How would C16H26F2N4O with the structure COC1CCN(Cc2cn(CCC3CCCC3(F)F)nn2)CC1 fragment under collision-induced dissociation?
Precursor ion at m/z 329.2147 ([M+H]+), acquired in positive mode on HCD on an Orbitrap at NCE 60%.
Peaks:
137.1071|0.19 128.1067|0.80 [C7H14NO+] 113.0758|0.27 [C7H10F+] 109.0445|0.18 106.0648|0.20 95.0489|0.26 [C6H7O+] 93.0696|0.71 [C7H9+] 91.0539|0.57 [C7H7+] 85.0644|0.25 [C5H9O+] 85.0445|0.70 [C5H6F+] 84.0805|0.25 [C5H10N+] 80.0492|0.20 [C5H6N+] 79.0539|0.39 [C6H7+] 68.0492|0.41 [C4H6N+] 56.0493|0.19 [C3H6N+] 44.0493|1.00 [C2H6N+]
